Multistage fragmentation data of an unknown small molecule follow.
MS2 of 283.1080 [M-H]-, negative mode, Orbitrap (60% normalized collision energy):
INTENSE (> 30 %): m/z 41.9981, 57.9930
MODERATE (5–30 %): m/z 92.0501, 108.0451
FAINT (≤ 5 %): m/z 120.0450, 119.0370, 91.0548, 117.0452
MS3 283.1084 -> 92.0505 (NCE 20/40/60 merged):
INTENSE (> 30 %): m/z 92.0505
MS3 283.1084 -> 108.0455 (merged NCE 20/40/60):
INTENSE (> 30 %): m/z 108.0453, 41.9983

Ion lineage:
C16H15N2O3- -(C10H9NO3)-> C6H6N-
C16H15N2O3- -(C10H9NO2)-> C6H6NO-
Q: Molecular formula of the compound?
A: C16H16N2O3
Q: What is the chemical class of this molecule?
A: Benzoic acids and derivatives
Q: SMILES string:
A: O=C(NO)c1cccc(C(=O)NCCc2ccccc2)c1
